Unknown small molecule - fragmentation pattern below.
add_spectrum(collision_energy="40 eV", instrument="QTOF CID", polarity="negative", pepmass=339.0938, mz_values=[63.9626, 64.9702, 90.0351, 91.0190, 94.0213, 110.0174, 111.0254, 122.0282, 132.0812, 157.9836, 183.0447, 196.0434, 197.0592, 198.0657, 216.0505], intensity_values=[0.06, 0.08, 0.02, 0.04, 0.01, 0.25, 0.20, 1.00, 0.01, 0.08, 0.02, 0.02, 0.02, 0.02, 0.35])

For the [M-H]- case the neutral comes to 339.0938 + 1.0073 = 340.1011 Da.
Accurate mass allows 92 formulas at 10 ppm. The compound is C14H17FN4O3S (+1.6 ppm, 8 rings plus double bonds).
The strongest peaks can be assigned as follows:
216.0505 C9H11FNO2S-, loss of C5H5N3O
122.0282 C3H8NO2S-, loss of C11H8FN3O
64.9702 HO2S-, loss of C14H15FN4O
63.9626 O2S-, loss of C14H16FN4O
Pieces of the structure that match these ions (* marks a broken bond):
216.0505 *c1cc(S(=O)(=O)NC(C)C)ccc1F
122.0282 *S(=O)(=O)NC(C)C
Everything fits 2-fluoro-N-(1-methyl-1H-pyrazol-4-yl)-5-[(propan-2-yl)sulfamoyl]benzamide, C14H17FN4O3S, SMILES CC(C)NS(=O)(=O)c1ccc(F)c(C(=O)Nc2cnn(C)c2)c1.
